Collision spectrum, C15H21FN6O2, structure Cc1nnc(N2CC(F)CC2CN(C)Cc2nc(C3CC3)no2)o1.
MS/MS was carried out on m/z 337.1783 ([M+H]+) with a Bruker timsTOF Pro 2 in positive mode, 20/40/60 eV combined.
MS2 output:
# m/z (Th)	Relative
337.179	0.25
227.131	1.00
207.125	0.03
196.088	0.17
184.089	0.08
169.091	0.02
168.094	0.02
164.082	0.02
151.087	0.04
141.046	0.02
114.072	0.08
113.071	0.12
108.081	0.06
83.025	0.15
82.066	0.02
80.050	0.03
Collision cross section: 176.9
